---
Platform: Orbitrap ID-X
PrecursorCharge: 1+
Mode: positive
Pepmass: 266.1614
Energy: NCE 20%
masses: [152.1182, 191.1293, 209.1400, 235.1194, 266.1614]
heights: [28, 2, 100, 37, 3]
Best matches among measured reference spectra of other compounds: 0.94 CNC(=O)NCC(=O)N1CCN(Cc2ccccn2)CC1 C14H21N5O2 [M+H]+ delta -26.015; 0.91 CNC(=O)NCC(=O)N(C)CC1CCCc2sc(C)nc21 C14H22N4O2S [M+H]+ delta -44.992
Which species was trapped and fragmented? [M+H]+
Molecular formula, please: C12H19N5O2
The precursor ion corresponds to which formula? C12H20N5O2+
functional_groups: amide, urea, piperidine, imidazole
Report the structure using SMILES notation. CNC(=O)NCC(=O)N1CCC(c2cnc[nH]2)CC1
